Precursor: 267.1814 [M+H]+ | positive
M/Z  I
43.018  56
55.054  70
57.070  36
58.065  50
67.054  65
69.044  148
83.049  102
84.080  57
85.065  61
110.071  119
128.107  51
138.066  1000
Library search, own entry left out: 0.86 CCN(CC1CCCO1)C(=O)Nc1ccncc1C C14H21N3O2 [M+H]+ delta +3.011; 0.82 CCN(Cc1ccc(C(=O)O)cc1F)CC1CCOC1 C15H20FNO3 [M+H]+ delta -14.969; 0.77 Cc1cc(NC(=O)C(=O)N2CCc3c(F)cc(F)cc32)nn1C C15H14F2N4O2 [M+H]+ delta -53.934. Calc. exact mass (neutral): 266.1743. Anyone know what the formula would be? C13H22N4O2. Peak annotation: 138.066 C6H8N3O+; 110.071 C5H8N3+; 85.065 C5H9O+; 84.080 C5H10N+; 83.049 C5H7O+; 69.044 C3H5N2+; 67.054 C5H7+; 55.054 C4H7+. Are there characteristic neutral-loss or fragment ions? 57.070 = butyl cation. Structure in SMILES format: CCN(CC1CCCO1)C(=O)Nc1cc(C)nn1C. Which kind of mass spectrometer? Orbitrap ID-X. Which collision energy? NCE 60.
